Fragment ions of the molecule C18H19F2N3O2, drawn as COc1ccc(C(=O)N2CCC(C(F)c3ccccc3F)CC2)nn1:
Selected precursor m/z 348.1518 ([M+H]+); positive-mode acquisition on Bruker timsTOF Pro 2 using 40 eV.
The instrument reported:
ions = [
    (81.046, 8),
    (82.030, 4),
    (83.026, 3),
    (109.042, 61),
    (127.052, 2),
    (137.035, 100, "C6H5N2O2+"),
    (147.061, 9, "C10H8F+"),
    (154.062, 2, "C6H8N3O2+"),
    (155.046, 5),
    (160.069, 2),
    (166.062, 27, "C7H8N3O2+")
]
CCS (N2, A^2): 184.3
